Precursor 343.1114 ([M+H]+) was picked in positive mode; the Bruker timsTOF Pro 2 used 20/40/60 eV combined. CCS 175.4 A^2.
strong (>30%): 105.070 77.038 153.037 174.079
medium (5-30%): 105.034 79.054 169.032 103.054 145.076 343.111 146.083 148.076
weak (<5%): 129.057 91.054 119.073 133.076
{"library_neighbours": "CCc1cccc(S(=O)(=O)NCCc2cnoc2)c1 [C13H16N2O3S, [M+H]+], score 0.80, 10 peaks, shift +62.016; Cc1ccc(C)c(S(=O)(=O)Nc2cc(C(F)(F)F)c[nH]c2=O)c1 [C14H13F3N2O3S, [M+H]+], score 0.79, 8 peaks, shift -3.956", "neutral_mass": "342.1038", "candidate_formulas": "C18H18N2O3S (+0.9 ppm), C12H19N6O2PS (+3.9 ppm), C10H15ClN10O2 (-7.8 ppm), C10H16F6N2O4 (+7.9 ppm); 87 CHNOPSFCl formulas within 10 ppm", "formula": "C18H18N2O3S", "precursor_ion": "C18H19N2O3S+", "fragments": "174.079 C10H10N2O+; 169.032 C8H9O2S+; 153.037 C8H9OS+; 145.076 C9H9N2+; 105.070 C8H9+; 103.054 C8H7+; 79.054 C6H7+; 77.038 C6H5+", "diagnostic_ions": "77.038 = phenyl", "groups": "sulfonamide, benzene ring", "smiles": "Cc1ccc(S(=O)(=O)Nc2c(C)noc2-c2ccccc2)cc1C"}
